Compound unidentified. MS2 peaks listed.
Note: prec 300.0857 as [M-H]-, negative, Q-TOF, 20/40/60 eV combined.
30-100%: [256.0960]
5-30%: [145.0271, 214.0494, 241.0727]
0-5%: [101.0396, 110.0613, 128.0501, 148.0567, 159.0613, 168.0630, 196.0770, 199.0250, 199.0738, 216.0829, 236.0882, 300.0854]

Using [M-H]-, the arithmetic 300.0857 + 1.0073 gives 301.0930 Da for M.
Mass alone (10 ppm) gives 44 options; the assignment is C14H14F3NO3, error +1.3 ppm, RDBE 7.
Main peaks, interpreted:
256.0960 C13H13F3NO-, loss of carbon dioxide (CO2)
241.0727 C12H10F3NO-, loss of C2H3O2
214.0494 C10H7F3NO-, loss of C4H6O2
168.0630 C9H8F2N-, loss of C5H5FO3
145.0271 C7H4F3-, loss of C7H9NO3
The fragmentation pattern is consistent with CN(Cc1ccccc1C(F)(F)F)C(=O)C1(C(=O)O)CC1, formula C14H14F3NO3.
